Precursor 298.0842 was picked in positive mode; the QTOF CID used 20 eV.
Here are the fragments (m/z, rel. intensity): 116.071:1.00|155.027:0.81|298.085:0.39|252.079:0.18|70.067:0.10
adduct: [M+H]+
fragments: 252.079 C13H15ClNO2+; 155.027 C8H8ClO+; 116.071 C5H10NO2+
neutral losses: CH2O2 (formic acid (or H2O + CO)) to 252.079
formula: C14H16ClNO4
rdbe: 7
smiles: COc1ccc(CC(=O)N2CCCC2C(=O)O)c(Cl)c1
